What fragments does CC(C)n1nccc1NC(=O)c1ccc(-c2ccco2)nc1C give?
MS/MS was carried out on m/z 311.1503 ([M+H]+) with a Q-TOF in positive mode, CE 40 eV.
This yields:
186.056 100 C11H8NO2+
158.061 66 C10H8NO+
160.076 21 C10H10NO+
130.066 18 C9H8N+
269.104 12 C14H13N4O2+
103.055 10
132.081 8 C9H10N+
251.094 7 C14H11N4O+
